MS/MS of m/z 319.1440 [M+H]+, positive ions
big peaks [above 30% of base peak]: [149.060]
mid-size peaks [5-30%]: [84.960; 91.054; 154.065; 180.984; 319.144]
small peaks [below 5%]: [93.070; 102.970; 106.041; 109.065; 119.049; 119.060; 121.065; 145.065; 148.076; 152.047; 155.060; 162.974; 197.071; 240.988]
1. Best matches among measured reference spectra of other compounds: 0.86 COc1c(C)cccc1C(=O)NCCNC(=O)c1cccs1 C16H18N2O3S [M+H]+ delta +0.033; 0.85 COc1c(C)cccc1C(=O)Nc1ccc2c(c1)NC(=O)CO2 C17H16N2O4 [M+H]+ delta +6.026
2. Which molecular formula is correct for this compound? C20H18N2O2
3. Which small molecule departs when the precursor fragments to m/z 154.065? C9H11NO2
4. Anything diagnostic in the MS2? 91.054 = benzyl/tropylium
5. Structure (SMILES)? COc1cc(C)ccc1C(=O)NN=Cc1cccc2ccccc12
6. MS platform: Orbitrap ID-X
7. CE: merged NCE 20/30/60
